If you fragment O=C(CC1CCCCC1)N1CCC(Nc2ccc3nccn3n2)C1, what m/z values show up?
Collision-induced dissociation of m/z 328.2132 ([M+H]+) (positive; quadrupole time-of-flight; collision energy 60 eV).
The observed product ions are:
135.068   100 = C6H7N4+, 120.057   22 = C6H6N3+, 194.155   15 = C12H20NO+, 161.083   13 = C8H9N4+, 108.057   13, 94.041   8,
106.053   7 = C6H6N2+, 173.083   6 = C9H9N4+, 159.067   6 = C8H7N4+, 112.077   6 = C6H10NO+, 81.045   5 = C4H5N2+, 70.066   5 = C4H8N+,
132.056   5 = C7H6N3+, 204.125   4 = C10H14N5+, 97.102   4 = C7H13+, 187.098   4 = C10H11N4+, 175.098   4 = C9H11N4+, 93.046   4 = C5H5N2+,
119.049   4 = C8H7O+, 84.057   4
